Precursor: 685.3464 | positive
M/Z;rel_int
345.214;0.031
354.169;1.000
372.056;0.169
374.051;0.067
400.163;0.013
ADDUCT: [2M+Na]+
FORMULA: C19H25NO4
FRAGMENTS: 354.169 C19H25NNaO4+
INSTRUMENT: Bruker timsTOF Pro 2
COLLISION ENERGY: 40 eV
CCS: 262.3
